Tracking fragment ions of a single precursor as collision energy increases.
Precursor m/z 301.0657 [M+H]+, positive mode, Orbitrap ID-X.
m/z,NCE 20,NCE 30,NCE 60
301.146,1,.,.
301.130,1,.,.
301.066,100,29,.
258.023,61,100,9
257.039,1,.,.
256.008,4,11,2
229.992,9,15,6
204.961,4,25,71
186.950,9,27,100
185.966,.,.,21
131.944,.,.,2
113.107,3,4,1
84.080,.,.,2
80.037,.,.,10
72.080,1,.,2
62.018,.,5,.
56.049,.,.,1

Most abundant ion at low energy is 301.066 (C11H18BrN4O+); at high energy it is 186.950 (C5H4BrN2O+).
- Identify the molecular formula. C11H17BrN4O
- Structure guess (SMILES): CCN1CCN(C(=O)c2nn(C)cc2Br)CC1
- Identity: (4-bromo-1-methyl-1H-pyrazol-3-yl)(4-ethylpiperazin-1-yl)methanone
